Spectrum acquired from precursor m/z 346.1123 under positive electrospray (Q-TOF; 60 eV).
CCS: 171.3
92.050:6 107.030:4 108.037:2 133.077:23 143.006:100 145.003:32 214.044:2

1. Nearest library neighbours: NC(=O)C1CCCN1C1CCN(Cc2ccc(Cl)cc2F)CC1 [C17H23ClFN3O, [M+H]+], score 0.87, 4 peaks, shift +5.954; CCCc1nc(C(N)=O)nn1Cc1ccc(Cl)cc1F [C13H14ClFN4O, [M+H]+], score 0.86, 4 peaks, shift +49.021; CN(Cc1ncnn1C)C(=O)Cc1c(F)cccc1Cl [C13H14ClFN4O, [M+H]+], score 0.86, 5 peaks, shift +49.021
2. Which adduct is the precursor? [M+H]+
3. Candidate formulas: C18H17ClFN3O (+1.8 ppm), C9H24N5O3PS2 (-2.3 ppm), C16H13F2N5O2 (+3.7 ppm), C21H13F2N3 (-7.9 ppm); 71 CHNOPSFCl formulas within 10 ppm
4. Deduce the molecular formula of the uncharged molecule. C18H17ClFN3O
5. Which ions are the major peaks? 143.006 C7H5ClF+; 133.077 C8H9N2+; 107.030 C7H4F+
6. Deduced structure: Cc1nc2ccccc2n1CCNC(=O)Cc1c(F)cccc1Cl
